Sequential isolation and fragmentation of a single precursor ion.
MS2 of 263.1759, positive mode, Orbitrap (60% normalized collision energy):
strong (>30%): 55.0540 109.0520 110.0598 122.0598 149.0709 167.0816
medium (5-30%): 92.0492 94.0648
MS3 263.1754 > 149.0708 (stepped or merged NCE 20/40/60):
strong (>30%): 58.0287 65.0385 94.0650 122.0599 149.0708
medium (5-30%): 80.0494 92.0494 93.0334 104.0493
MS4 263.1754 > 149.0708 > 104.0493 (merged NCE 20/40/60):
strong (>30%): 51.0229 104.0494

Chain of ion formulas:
C15H23N2O2+ -(C7H14O)-> C8H9N2O+ -(CH3NO)-> C7H6N+
Question: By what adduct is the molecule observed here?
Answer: [M+H]+
Question: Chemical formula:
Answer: C15H22N2O2
Question: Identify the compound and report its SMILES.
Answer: Cc1cc(C(=O)N(C)CC2CCCCC2)cc(=O)[nH]1
